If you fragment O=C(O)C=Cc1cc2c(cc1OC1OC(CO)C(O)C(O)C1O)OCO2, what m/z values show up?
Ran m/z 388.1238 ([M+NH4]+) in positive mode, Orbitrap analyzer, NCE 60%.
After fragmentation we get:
133.0283/100
163.0391/31
135.0441/15
191.0341/11
105.0334/3
167.0340/3
85.0283/3
